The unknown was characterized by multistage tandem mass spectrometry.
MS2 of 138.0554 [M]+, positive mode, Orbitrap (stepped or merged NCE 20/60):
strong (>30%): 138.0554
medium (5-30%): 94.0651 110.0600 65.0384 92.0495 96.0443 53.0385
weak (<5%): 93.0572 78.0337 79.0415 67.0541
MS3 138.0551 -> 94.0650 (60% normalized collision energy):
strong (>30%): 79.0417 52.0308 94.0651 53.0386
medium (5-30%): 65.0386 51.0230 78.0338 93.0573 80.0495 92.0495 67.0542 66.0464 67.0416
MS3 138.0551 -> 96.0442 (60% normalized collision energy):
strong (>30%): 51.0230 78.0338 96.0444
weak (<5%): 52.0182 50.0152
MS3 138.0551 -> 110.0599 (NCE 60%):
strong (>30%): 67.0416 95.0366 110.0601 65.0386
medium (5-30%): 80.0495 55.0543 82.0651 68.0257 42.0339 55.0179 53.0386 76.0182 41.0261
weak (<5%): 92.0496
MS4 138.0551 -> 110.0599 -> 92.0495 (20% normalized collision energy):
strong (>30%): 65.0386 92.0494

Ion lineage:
C7H8NO2+ -(CO2)-> C6H8N+
C7H8NO2+ -(C2H2O)-> C5H6NO+
C7H8NO2+ -(CO)-> C6H8NO+ -(H2O)-> C6H6N+
What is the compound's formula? C7H8NO2+. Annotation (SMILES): C[n+]1cccc(C(=O)O)c1. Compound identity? Trigonelline. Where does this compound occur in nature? Coffea arabica, Schumanniophyton magnificum and 35 more.
